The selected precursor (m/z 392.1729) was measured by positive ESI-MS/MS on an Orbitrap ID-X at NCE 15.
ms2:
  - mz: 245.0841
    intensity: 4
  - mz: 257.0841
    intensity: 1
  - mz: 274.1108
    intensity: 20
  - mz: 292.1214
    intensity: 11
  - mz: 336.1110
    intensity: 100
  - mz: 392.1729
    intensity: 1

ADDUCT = [M+H]+
CANDIDATE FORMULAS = C15H31F2NO4S2 (-1.6 ppm), C20H26ClN3O3 (-1.7 ppm), C18H25ClF3N3O (+4.6 ppm); 49 CHNOPSFCl formulas within 5 ppm
FORMULA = C20H26ClN3O3
FRAGMENTS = 336.1110 C16H19ClN3O3+, 292.1214 C15H19ClN3O+, 274.1108 C15H17ClN3+, 245.0841 C14H14ClN2+
NEUTRAL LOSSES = C4H8 (butene) to 336.1110; C5H8O2 (a Boc group, as isobutene + CO2) to 292.1214
GROUPS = alcohol; carbamate; pyridine; piperidine; aryl chloride
SMILES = c12cc(Cl)ncc1ccc(C(C)(O)C1CCN(C(=O)OC(C)(C)C)CC1)n2
